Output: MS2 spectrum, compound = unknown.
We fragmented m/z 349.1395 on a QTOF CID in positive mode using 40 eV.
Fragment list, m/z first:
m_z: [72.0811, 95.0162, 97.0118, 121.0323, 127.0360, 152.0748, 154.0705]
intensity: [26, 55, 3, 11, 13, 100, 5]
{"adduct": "[M+H]+", "formula": "C15H22F2N2O3S", "smiles": "Fc1cc(C(C)CNC(=O)N(C)C(C)CS(C)(=O)=O)ccc1F", "name": "1-[2-(3,4-difluorophenyl)propyl]-3-(1-methanesulfonylpropan-2-yl)-3-methylurea"}
